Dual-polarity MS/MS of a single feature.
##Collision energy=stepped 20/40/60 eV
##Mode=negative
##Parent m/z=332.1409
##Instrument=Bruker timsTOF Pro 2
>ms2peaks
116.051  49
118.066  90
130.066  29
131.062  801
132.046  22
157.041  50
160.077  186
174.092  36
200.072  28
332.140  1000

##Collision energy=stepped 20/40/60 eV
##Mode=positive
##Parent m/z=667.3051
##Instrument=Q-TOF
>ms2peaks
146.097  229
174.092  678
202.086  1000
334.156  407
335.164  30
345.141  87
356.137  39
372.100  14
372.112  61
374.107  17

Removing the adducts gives 333.1482 from 332.1409 as [M-H]-; 333.1489 from 667.3051 as [2M+H]+.
Formula: C20H19N3O2
Fragments: from the [M-H]- precursor, 160.077 C10H10NO-; 157.041 C9H5N2O-; 131.062 C8H7N2-; 118.066 C8H8N-; 116.051 C8H6N-
Smiles: C(#N)c1ccc(C)c(NC(=O)CN2C(=O)CCCc3ccccc32)c1
